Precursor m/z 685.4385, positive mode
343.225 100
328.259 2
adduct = [2M+H]+
formula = C18H26N6O
fragments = 343.225 C18H27N6O+
instrument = Bruker timsTOF Pro 2
collision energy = 20 eV
ccs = 257.1
